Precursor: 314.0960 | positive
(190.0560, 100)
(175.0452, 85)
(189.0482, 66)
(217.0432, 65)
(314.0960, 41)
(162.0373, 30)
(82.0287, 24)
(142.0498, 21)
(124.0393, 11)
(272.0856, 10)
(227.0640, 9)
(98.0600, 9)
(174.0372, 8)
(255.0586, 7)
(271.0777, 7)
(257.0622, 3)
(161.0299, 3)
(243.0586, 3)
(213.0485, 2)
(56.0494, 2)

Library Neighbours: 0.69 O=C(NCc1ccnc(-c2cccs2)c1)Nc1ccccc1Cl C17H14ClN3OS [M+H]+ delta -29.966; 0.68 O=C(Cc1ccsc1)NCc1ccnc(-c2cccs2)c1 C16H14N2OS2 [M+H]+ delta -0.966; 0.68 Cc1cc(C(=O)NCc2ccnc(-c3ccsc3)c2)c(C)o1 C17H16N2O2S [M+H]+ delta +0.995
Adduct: [M+H]+
Formula: C16H15N3O2S
Groups: amide; pyridine; thiophene
Smiles: Cc1noc(C)c1C(=O)NCc1ccnc(-c2cccs2)c1
Instrument: Orbitrap ID-X
Collision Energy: 45% (normalized)
